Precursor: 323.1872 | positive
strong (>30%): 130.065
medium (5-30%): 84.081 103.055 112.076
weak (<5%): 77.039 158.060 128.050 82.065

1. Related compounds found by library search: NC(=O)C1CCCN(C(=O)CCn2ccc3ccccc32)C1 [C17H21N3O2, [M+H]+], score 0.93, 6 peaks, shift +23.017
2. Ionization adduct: [M+H]+
3. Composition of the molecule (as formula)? C19H22N4O
4. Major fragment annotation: 130.065 C9H8N+; 112.076 C6H10NO+; 84.081 C5H10N+
5. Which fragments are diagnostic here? 130.065 = indolylmethyl (quinolinium), 77.039 = phenyl
6. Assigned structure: c1cccc2[nH]cc(CC(=O)N3CCCC3Cn3cc(C)cn3)c12
7. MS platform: Bruker timsTOF Pro 2
8. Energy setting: 60 eV
9. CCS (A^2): 176.0
